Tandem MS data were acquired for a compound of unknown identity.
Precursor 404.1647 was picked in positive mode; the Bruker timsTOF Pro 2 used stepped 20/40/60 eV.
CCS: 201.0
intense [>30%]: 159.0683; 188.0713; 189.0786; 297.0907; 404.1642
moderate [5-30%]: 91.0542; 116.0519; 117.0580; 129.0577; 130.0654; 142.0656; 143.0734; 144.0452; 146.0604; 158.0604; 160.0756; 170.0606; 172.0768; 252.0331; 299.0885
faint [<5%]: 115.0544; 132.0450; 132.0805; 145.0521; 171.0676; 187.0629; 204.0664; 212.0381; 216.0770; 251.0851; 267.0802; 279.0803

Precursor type [M+H]+; M(neutral) = 404.1647 - 1.0073 = 403.1574 Da.
Of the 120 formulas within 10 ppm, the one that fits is C20H25N3O4S (+2.1 ppm, RDBE 10).
Fragment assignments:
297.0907 C13H17N2O4S+, loss of C7H9N
189.0786 C11H11NO2+, loss of C9H15N2O2S
188.0713 C11H10NO2+, loss of C9H16N2O2S
160.0756 C10H10NO+, loss of C10H16N2O3S
159.0683 C10H9NO+, loss of C10H17N2O3S
143.0734 C10H9N+, loss of C10H17N2O4S
130.0654 C9H8N+, loss of C11H18N2O4S
Substructure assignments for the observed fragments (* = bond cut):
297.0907 *C(=O)c1cc(S(=O)(=O)N(C)C)ccc1N1CCOCC1
189.0786 *C(=O)c1cc(*)ccc1N1CCOCC1
188.0713 *C(=O)c1cc(*)ccc1N1CCOCC1
160.0756 *c1ccc(N2CCOCC2)c(*)c1
Best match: CN(C)S(=O)(=O)c1ccc(N2CCOCC2)c(C(=O)NCc2ccccc2)c1 [C20H25N3O4S]
